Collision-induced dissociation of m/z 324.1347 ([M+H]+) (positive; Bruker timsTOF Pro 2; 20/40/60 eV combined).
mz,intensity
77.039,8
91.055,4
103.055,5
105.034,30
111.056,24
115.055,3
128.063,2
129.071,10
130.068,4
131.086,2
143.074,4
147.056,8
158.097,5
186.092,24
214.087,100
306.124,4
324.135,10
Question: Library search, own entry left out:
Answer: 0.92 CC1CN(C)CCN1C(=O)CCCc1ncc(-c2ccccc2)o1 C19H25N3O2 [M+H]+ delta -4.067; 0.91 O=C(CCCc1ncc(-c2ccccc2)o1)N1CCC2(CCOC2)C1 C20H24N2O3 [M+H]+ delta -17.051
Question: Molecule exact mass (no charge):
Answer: 323.1270
Question: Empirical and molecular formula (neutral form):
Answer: C18H17N3O3
Question: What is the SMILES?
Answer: O=C(CCCc1ncc(-c2ccccc2)o1)Nc1cnccc1O
